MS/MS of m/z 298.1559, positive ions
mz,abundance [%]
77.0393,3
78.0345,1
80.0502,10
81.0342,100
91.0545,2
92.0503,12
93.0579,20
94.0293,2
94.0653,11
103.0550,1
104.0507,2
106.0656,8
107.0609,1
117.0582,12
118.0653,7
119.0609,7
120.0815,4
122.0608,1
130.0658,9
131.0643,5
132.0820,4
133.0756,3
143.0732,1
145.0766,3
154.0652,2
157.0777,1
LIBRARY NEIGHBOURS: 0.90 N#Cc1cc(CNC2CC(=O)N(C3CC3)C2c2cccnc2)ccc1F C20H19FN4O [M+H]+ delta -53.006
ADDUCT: [M+H]+
NEUTRAL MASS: 297.1477
CANDIDATE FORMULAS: C17H19N3O2 (+3.0 ppm), C12H20ClN7 (+5.9 ppm), C13H25ClFNO3 (-7.0 ppm), C14H20F5N (-10.0 ppm); 22 CHNOPSFCl formulas within 10 ppm
FORMULA: C17H19N3O2
FRAGMENTS: 117.0582 C8H7N+, 94.0653 C6H8N+, 93.0579 C6H7N+, 92.0503 C6H6N+, 81.0342 C5H5O+
SMILES: O=C1CC(NCc2ccco2)C(c2cccnc2)N1C1CC1
INSTRUMENT: Bruker timsTOF Pro 2
COLLISION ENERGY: 60 eV
CCS: 170.8
